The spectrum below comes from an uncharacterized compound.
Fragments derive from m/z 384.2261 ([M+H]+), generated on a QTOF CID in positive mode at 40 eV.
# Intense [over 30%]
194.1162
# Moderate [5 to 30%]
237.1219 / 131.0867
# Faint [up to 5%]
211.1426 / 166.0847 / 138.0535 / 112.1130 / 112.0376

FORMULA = C20H28F3N3O
SMILES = CC1(NC(=O)NCCC2CCN(CC(F)(F)F)CC2)Cc2ccccc2C1
NAME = 3-(2-methyl-2,3-dihydro-1H-inden-2-yl)-1-{2-[1-(2,2,2-trifluoroethyl)piperidin-4-yl]ethyl}urea
